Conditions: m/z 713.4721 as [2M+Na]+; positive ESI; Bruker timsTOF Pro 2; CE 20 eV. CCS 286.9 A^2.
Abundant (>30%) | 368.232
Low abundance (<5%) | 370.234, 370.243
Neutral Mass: 345.2416
Formula: C20H31N3O2
